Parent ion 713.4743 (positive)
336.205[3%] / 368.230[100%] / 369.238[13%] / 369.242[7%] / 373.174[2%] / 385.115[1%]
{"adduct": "[2M+Na]+", "formula": "C20H31N3O2", "fragments": "368.230 C20H31N3NaO2+, 336.205 C19H27N3NaO+", "smiles": "CC(C)Oc1ccc(CCNC(=O)N2CCC3CCC(C2)N3C)cc1", "name": "9-methyl-N-{2-[4-(propan-2-yloxy)phenyl]ethyl}-3,9-diazabicyclo[4.2.1]nonane-3-carboxamide", "instrument": "Bruker timsTOF Pro 2", "collision_energy": "20 eV", "ccs": "266.3"}
